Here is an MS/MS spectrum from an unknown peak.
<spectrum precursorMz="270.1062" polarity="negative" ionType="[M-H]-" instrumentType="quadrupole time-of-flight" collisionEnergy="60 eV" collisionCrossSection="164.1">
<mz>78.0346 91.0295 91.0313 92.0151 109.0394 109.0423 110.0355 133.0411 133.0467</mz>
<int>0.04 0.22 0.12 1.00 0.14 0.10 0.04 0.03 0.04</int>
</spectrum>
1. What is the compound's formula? C12H15F2N3O2
2. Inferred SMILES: O=C(NCC1CC1)Nc1cccc(OCC(F)F)n1
